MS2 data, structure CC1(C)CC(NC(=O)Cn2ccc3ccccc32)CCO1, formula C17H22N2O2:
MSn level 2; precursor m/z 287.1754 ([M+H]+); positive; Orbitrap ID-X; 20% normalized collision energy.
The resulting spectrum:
69.0697 16 C5H9+
95.0854 100 C7H11+
113.0960 20 C7H13O+
130.0650 16 C9H8N+
175.0865 42 C10H11N2O+
201.1020 27 C12H13N2O+
213.1022 12 C13H13N2O+
231.1127 20 C13H15N2O2+
